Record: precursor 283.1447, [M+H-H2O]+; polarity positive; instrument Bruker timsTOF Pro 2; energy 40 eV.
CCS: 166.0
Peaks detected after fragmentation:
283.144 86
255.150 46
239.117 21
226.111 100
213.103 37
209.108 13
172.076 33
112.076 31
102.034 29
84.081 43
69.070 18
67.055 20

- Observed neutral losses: CO (carbon monoxide) to 255.150
- Provide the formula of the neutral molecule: C17H20N2O3
- Connectivity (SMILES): c12cc(C)c(C)cc1c(C(=O)NCC1CCCC(=O)N1)co2
- Identity: 5,6-dimethyl-N-{[(2R)-6-oxopiperidin-2-yl]methyl}-1-benzofuran-3-carboxamide
